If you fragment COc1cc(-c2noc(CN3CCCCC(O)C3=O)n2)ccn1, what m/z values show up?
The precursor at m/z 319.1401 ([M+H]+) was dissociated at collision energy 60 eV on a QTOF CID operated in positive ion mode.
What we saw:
Dominant [above 30% of base peak]	103.029 135.056 [C7H7N2O+]
Intermediate [5-30%]	76.018 [C5H2N+] 92.037 119.025 [C6H3N2O+] 120.032 [C6H4N2O+] 151.050 [C7H7N2O2+]
Minor [below 5%]	80.049 [C5H6N+] 105.045 107.060 109.053 136.027 [C6H4N2O2+] 178.061 [C8H8N3O2+]
Ion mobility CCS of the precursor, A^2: 180.3
